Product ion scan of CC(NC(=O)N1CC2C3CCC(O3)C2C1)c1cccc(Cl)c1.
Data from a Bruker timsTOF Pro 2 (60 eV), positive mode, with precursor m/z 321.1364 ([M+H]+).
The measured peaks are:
Major [above 30% of base peak]: 140.107 [C8H14NO+] / 122.097 [C8H12N+] / 103.055 [C8H7+] / 95.086 [C7H11+] / 93.070 [C7H9+] / 80.050 [C5H6N+] / 79.055 [C6H7+] / 77.039 [C6H5+]
